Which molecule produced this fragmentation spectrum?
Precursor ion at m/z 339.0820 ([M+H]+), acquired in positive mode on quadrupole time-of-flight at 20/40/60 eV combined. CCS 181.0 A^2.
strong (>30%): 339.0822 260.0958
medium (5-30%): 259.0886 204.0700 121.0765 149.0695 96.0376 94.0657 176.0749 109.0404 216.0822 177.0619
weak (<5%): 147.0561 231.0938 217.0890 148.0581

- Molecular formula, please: C15H15FN2O4S
- Notes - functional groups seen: amide; benzene ring; pyridine; aryl fluoride
- Predicted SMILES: CC(C(=O)Nc1ccc(Oc2ccc(F)cc2)nc1)S(C)(=O)=O
